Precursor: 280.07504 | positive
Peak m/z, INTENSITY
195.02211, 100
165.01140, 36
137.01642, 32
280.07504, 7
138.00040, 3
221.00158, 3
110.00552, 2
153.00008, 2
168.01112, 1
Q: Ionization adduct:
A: [M+H]+
Q: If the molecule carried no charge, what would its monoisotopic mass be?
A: 279.0678
Q: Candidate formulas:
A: C12H13N3O3S (0.0 ppm), C15H9F4N (+2.3 ppm), C9H11F2N3O5 (+3.9 ppm), C7H13F4N3O2S (+4.7 ppm); 22 CHNOPSFCl formulas within 5 ppm
Q: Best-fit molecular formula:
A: C12H13N3O3S
Q: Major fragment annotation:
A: 195.02211 C8H7N2O2S+, 165.01140 C7H5N2OS+, 138.00040 C6H4NOS+, 137.01642 C6H5N2S+
Q: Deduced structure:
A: CC(C)NC(=O)Nc1nc2cc3c(cc2s1)OCO3
Q: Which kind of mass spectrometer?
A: Orbitrap ID-X
Q: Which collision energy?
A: merged NCE 20/30/60
